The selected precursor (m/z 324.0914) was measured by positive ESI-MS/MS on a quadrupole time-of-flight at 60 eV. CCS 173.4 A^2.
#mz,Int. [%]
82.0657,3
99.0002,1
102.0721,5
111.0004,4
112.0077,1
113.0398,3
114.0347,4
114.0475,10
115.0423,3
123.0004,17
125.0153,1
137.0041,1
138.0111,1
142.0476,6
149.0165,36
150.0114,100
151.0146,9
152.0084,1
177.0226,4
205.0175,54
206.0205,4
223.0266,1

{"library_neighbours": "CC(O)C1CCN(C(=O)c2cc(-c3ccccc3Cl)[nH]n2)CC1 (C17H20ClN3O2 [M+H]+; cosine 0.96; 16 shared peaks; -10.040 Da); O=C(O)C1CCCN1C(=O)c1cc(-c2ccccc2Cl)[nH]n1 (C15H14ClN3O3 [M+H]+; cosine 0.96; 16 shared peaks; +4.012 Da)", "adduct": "[M+H]+", "candidate_formulas": "C15H15ClFN3O2 (+1.4 ppm), C13H11F6N3 (-4.9 ppm), C12H19ClFN3O2S (-9.1 ppm), C11H11ClFN9 (+9.7 ppm); 63 CHNOPSFCl formulas within 10 ppm", "formula": "C15H15ClFN3O2", "precursor_ion": "C15H16ClFN3O2+", "fragments": "115.0423 C5H6FNO+, 114.0347 C5H5FNO+, 102.0721 C5H9FN+, 82.0657 C5H8N+", "smiles": "O=C(c1cc(-c2ccccc2Cl)[nH]n1)N1CC(F)CC1CO"}
